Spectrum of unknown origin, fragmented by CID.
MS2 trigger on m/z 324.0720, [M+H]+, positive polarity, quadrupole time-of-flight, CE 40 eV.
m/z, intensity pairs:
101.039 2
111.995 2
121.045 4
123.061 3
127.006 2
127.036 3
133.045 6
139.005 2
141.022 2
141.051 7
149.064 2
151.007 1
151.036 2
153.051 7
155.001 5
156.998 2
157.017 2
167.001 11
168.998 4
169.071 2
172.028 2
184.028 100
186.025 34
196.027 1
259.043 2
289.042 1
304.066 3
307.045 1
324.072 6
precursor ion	C15H13ClF2N3O+
formula	C15H12ClF2N3O
groups	amide, aniline nitrogen, benzene ring, pyridine, aryl fluoride, aryl chloride
smiles	NC(=O)c1cnc(N2CCc3c(F)ccc(F)c3C2)c(Cl)c1
name	5-chloro-6-(5,8-difluoro-1,2,3,4-tetrahydroisoquinolin-2-yl)pyridine-3-carboxamide
